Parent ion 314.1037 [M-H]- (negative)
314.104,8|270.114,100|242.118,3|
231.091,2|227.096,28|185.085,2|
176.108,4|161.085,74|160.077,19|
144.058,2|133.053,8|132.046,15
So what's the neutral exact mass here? 315.1107
Anyone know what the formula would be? C17H17NO5
Formula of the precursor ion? C17H16NO5-
Which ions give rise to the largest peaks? 270.114 C16H16NO3-, 161.085 C10H11NO-, 160.077 C10H10NO-
Which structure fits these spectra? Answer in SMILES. COc1ccc2c(c1)CCCCN2C(=O)c1cc(C(=O)O)co1
Instrument: Bruker timsTOF Pro 2
Collision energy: 20/40/60 eV combined
Collision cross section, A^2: 180.5
